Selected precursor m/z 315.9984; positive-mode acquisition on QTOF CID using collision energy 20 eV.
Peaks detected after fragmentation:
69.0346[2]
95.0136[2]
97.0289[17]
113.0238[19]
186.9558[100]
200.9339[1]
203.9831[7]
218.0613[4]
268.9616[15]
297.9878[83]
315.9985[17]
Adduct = [M+H]+
Formula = C12H11BrFNO3
Smiles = O=C(O)C1(C(=O)NCc2cc(F)ccc2Br)CC1
